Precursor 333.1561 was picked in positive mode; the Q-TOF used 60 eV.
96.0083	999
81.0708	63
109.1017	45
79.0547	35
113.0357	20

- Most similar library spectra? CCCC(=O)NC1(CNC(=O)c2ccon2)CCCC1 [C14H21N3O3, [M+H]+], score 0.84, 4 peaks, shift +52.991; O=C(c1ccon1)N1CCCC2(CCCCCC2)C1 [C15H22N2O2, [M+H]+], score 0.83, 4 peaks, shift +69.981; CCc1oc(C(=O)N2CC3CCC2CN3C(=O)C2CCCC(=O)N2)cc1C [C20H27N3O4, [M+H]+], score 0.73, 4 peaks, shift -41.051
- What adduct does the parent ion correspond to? [M+H]+
- Mass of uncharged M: 332.1485
- Determine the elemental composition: C16H20N4O4
- Any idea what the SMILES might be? N(CC1CCC(CNC(=O)c2ccon2)CC1)C(=O)c1ccon1
